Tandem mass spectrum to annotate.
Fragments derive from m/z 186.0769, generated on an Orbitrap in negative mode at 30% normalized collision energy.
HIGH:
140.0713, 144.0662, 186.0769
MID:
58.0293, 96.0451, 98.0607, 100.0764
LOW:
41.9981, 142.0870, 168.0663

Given [M-H]-, one obtains M = 186.0769 + 1.0073 = 187.0842 Da.
Only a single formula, C8H13NO4, lies within 5 ppm of the measured mass (-1.5 ppm, RDBE 3).
Fragment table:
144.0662 C6H10NO3-, loss of ketene (C2H2O)
140.0713 C7H10NO2-, loss of formic acid (or H2O + CO) (CH2O2)
100.0764 C5H10NO-, loss of C3H2O3
98.0607 C5H8NO-, loss of C3H4O3
58.0293 C2H4NO-, loss of C6H8O3
The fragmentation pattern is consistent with CC(=O)N1CCCC(O)(C(=O)O)C1, formula C8H13NO4.
The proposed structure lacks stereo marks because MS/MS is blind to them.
